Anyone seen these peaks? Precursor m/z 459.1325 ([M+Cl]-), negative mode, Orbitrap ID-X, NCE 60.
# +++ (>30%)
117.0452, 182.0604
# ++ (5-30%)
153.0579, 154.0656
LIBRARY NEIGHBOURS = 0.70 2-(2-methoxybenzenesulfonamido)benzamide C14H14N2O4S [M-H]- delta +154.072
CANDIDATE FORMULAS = C18H31Cl2FN4S (+0.1 ppm), C11H31Cl2N8O3P (-0.7 ppm), C19H21ClN10 (-1.9 ppm), C24H28N2OS2 (-2.8 ppm), C24H20N6O2 (-3.9 ppm); 90 CHNOPSFCl formulas within 5 ppm
FORMULA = C24H20N6O2
FRAGMENTS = 117.0452 C7H5N2-
GROUPS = amide; benzene ring; pyridine
SMILES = Cc1ccc(-c2cc(C(=O)NCc3nncn3-c3ccccc3)c3c(C)noc3n2)cc1
